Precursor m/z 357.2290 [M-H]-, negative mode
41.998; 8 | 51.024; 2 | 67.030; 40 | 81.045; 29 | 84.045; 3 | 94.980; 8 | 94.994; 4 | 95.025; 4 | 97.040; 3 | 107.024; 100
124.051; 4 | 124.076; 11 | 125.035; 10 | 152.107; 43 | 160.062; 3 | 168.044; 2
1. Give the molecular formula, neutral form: C20H30N4O2
2. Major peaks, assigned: 152.107 C9H14NO-, 124.076 C7H10NO-, 107.024 C5H3N2O-, 81.045 C4H5N2-, 67.030 C3H3N2-
3. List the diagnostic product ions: 41.998 = cyanate
4. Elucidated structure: CN(C(=O)C1CC2(CCC2)C1)C1CCCN(C(=O)Cc2ccn[nH]2)CC1
5. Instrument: Orbitrap ID-X
6. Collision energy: NCE 60%
